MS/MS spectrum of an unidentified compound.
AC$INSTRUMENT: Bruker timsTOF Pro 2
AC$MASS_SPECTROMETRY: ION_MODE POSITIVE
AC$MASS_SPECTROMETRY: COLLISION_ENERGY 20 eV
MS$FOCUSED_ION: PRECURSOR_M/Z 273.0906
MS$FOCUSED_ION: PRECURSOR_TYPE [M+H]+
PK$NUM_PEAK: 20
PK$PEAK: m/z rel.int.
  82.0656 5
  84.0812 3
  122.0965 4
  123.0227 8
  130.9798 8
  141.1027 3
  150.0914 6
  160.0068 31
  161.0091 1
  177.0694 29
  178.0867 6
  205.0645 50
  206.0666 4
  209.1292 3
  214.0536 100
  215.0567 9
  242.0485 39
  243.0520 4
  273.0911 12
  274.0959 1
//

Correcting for [M+H]+, the parent compound comes out at 273.0906 - 1.0073 = 272.0833 Da.
Against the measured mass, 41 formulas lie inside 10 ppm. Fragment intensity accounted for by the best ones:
C9H10F2N6O2 0.0 ppm, 90%
C11H16N2O4S +0.9 ppm, 94%
C6H17ClN6O2S +4.0 ppm, 87%
C12H9FN6O +4.2 ppm, 84%
C11H16N2O4S explains m/z 130.9798 as C4H3O3S+, a fragment for which C9H10F2N6O2 has no subformula.
Given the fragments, C11H16N2O4S is the most plausible formula (+0.9 ppm; RDBE 5).
Fragment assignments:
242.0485 C10H12NO4S+, loss of methylamine (CH5N)
214.0536 C9H12NO3S+, loss of C2H5NO
205.0645 C7H13N2O3S+, loss of C4H4O
177.0694 C6H13N2O2S+, loss of C5H4O2
160.0068 C5H6NO3S+, loss of C6H11NO
Portions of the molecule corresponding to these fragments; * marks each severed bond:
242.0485 *C(=O)C1CCN(S(=O)(=O)c2ccco2)CC1
214.0536 *C1CCN(S(=O)(=O)c2ccco2)CC1
205.0645 *S(=O)(=O)N1CCC(C(=O)NC)CC1
Compound: CNC(=O)C1CCN(S(=O)(=O)c2ccco2)CC1; Formula: C11H16N2O4S
